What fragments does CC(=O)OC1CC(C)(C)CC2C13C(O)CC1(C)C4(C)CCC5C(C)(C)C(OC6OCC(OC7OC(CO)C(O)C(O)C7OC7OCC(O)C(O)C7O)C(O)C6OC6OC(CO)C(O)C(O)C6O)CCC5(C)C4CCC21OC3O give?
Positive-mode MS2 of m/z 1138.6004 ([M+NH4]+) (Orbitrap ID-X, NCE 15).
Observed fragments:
191.1797 | 20
259.0816 | 19
265.0918 | 27
295.1029 | 100
325.1121 | 14
419.3327 | 26
427.1457 | 26
437.3424 | 46
455.3533 | 17
457.1567 | 16
497.3633 | 58
515.3725 | 16
